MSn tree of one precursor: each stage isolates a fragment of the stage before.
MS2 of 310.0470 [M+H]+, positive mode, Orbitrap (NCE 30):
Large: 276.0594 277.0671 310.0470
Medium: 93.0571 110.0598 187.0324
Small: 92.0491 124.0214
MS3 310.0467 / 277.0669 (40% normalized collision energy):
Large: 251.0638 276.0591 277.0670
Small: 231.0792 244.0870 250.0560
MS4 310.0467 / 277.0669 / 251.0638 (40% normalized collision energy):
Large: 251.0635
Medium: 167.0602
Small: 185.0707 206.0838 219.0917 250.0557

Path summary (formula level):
C16H12N3S2+, minus HS gives C16H11N3S+, minus CN gives C15H11N2S+
Formula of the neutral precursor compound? C16H11N3S2
Any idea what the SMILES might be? C(#N)c1ccc(-c2cccs2)nc1SCc1ccccn1
Identity: 2-[(2-pyridinylmethyl)sulfanyl]-6-(2-thienyl)nicotinonitrile
